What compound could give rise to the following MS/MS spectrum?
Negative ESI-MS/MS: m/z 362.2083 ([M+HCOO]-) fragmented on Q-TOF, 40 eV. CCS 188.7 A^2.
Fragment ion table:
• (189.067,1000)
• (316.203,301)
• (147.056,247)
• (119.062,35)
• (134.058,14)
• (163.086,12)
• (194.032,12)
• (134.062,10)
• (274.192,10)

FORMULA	C18H27N3O2
SMILES	CC(=O)Nc1cccc(CNC(=O)N(C)C2CCCCCC2)c1
